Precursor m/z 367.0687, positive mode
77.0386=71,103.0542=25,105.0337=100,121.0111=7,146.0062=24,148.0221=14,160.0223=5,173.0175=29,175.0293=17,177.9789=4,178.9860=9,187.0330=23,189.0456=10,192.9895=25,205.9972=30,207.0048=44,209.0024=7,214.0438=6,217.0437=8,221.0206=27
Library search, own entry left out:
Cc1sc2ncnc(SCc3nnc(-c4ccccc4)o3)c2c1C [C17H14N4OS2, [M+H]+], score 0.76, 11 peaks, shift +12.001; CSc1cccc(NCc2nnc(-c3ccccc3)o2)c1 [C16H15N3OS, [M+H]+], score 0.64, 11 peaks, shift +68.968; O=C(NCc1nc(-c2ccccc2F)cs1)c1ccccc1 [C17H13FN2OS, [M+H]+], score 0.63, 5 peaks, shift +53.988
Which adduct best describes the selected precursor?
[M+H]+
Candidate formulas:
C18H14N4OS2 (+1.4 ppm), C13H22Cl2F2O3S (-5.6 ppm), C11H11N8O5P (+6.6 ppm), C22H10N2O4 (-7.2 ppm), C13H12FN6O4P (-7.5 ppm); 159 CHNOPSFCl formulas within 10 ppm
What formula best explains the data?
C18H14N4OS2
Best-matching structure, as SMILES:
c1(CSc2ncnc3sc4c(c23)CCC4)nnc(-c2ccccc2)o1
Instrument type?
Bruker timsTOF Pro 2
Energy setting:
60 eV
CCS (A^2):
186.7
